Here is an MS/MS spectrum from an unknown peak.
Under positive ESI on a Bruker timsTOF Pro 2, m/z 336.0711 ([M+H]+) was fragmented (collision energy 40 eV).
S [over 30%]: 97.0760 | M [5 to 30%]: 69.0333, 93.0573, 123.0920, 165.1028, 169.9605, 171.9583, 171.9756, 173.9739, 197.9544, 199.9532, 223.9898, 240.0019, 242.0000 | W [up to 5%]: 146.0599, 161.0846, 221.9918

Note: [M+H]+ assumed; M = 336.0711 - 1.0073 = 335.0638 Da.
Elemental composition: C15H18BrN3O, +1.5 ppm, RDBE 8.
MS2 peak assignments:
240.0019 C10H11BrNO+, loss of C5H8N2
169.9605 C6H5BrN+, loss of C9H14N2O
165.1028 C9H13N2O+, loss of C6H6BrN
123.0920 C7H11N2+, loss of C8H8BrNO
97.0760 C5H9N2+, loss of C10H10BrNO
93.0573 C6H7N+, loss of C9H12BrN2O
69.0333 C4H5O+, loss of C11H14BrN3
Correct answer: Cc1cc(C)n(C(C)CC(=O)Nc2ccc(Br)cc2)n1 with formula C15H18BrN3O
